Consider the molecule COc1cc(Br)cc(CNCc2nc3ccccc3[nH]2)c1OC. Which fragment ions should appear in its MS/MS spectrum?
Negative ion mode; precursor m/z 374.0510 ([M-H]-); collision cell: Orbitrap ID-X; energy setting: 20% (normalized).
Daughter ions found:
> 30 % | 374.0485 [C17H17BrN3O2-] 131.0604 [C8H7N2-] 78.9181 [Br-] 199.9463
5–30 % | 213.9255 158.0711 [C9H8N3-] 359.0250 [C16H14BrN3O2-] 342.0225 [C16H13BrN3O-] 214.9697 213.9622 145.0760 [C9H9N2-] 145.0396 227.9654 [C8H7BrNO2-]
≤ 5 % | 241.9803 [C9H9BrNO2-]
